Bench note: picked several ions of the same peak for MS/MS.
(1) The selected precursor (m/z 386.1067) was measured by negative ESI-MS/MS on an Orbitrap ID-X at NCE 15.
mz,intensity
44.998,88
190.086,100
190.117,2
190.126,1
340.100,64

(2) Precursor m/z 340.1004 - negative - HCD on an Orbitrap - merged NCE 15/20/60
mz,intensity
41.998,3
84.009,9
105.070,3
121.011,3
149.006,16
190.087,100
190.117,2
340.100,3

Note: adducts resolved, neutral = 341.1085 from 386.1067 as [M+HCOO]-, 341.1077 from 340.1004 as [M-H]-.
FORMULA: C19H19NO3S
FRAGMENTS: from the [M+HCOO]- precursor, 340.100 C19H18NO3S-, 190.086 C11H12NO2-
SMILES: Cc1ccc(C(=O)NCC(O)c2cc(-c3ccco3)cs2)c(C)c1
